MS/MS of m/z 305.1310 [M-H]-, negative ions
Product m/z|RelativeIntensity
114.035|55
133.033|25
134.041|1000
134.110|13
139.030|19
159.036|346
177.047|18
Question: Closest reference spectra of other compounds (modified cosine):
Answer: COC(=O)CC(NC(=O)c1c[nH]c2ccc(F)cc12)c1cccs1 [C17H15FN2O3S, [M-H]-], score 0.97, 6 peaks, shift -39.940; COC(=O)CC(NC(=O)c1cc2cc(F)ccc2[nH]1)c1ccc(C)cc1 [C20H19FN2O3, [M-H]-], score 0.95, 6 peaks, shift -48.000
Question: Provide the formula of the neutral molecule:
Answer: C16H19FN2O3
Question: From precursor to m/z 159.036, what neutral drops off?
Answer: C7H14O3
Question: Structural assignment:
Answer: CCC(C)(CC(=O)OC)NC(=O)c1c[nH]c2cc(F)ccc12
Question: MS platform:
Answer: Bruker timsTOF Pro 2
Question: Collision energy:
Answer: 60 eV
Question: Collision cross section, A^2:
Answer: 172.2
